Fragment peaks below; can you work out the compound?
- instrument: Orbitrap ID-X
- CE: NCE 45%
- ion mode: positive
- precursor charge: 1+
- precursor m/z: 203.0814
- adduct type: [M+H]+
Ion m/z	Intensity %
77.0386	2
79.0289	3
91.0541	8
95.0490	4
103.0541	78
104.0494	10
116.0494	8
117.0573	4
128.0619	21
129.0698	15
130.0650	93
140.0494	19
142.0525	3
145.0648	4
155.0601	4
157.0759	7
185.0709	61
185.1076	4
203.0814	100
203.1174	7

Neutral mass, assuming [M+H]+: 203.0814 - 1.0073 = 202.0741 Da.
Exam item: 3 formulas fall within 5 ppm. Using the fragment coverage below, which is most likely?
C11H10N2O2 -0.5 ppm, 99%
C8H14ClF3 +2.5 ppm, 0%
C6H11ClN6 +3.7 ppm, 2%
The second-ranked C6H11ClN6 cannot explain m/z 185.0709, whereas C11H10N2O2 assigns it as C11H9N2O+.
Formula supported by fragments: C11H10N2O2, -0.5 ppm, RDBE 8.
Key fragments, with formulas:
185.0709 C11H9N2O+, loss of water (H2O)
157.0759 C10H9N2+, loss of formic acid (or H2O + CO) (CH2O2)
155.0601 C10H7N2+, loss of CH4O2
142.0525 C9H6N2+, loss of C2H5O2
140.0494 C10H6N+, loss of CH5NO2
79.0289 C4H3N2+, loss of C7H8O2
Everything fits Cc1c(-c2ccccc2)n[nH]c1C(=O)O, a C11H10N2O2 molecule.
